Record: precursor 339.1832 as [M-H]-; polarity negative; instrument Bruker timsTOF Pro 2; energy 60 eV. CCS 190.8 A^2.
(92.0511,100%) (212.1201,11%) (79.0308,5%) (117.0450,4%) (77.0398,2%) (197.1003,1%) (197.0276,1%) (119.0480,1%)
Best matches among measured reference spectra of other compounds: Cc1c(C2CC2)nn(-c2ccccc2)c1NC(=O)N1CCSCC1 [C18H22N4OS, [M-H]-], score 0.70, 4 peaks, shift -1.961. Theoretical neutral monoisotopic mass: 340.1899. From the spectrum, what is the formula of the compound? C19H24N4O2. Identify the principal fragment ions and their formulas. 212.1201 C13H14N3-; 117.0450 C7H5N2-; 92.0511 C6H6N-. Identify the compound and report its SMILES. Cc1c(C2CC2)nn(-c2ccccc2)c1NC(=O)NCC1(CO)CC1.
